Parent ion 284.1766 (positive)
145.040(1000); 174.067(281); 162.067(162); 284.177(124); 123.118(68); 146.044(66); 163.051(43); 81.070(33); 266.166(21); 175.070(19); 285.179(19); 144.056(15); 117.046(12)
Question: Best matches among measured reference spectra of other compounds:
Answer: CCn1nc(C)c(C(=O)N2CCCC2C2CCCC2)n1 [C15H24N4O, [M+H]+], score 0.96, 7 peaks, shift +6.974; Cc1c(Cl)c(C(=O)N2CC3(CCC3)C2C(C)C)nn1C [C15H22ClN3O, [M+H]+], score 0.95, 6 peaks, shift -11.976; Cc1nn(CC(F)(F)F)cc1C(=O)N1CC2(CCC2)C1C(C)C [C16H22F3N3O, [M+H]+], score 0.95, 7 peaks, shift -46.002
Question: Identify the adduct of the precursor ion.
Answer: [M+H]+
Question: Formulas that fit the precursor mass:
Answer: C9H23ClFN7 (+2.0 ppm), C15H26NO2P (-2.8 ppm), C17H21N3O (+3.0 ppm), C16H26ClNO (-3.4 ppm); 14 CHNOPSFCl formulas within 10 ppm
Question: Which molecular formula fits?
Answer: C17H21N3O
Question: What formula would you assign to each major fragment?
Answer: 174.067 C9H8N3O+, 162.067 C8H8N3O+, 145.040 C8H5N2O+, 123.118 C9H15+, 81.070 C6H9+
Question: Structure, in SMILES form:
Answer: c12nc[nH]c1cccc2C(=O)N1CC2(CCC2)C1C(C)C
Question: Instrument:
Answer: Bruker timsTOF Pro 2
Question: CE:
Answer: 20 eV
Question: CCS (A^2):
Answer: 167.9
